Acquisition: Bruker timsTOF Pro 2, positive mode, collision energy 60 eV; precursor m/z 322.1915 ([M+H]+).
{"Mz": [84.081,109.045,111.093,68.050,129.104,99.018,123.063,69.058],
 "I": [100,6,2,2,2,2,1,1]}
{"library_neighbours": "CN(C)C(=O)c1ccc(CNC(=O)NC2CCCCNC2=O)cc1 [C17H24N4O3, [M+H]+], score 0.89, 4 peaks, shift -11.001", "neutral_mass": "321.1853", "formula": "C17H24FN3O2", "name": "3-[2-(4-fluorophenyl)-2-methylpropyl]-1-(2-oxoazepan-3-yl)urea", "smiles": "CC(C)(CNC(=O)NC1CCCCNC1=O)c1ccc(F)cc1"}
